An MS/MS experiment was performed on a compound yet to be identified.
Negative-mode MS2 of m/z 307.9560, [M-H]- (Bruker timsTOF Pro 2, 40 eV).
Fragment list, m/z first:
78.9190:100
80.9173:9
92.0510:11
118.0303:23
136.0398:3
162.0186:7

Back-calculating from [M-H]-, 307.9560 + 1.0073 yields a neutral mass of 308.9633 Da.
The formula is C12H8BrNO4 (-1.3 ppm, RDBE 9).
Fragment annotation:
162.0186 C8H4NO3-, loss of C4H3BrO
118.0303 C7H4NO-, loss of C5H3BrO3
92.0510 C6H6N-, loss of C6HBrO4
78.9190 Br-, loss of C12H7NO4; bromide
Candidate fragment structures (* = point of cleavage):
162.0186 *C(=O)Nc1ccc(C(=O)O)cc1
92.0510 *Nc1ccc(*)cc1
Which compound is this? 4-(5-bromofuran-2-amido)benzoic acid, C12H8BrNO4, SMILES O=C(O)c1ccc(NC(=O)c2ccc(Br)o2)cc1.
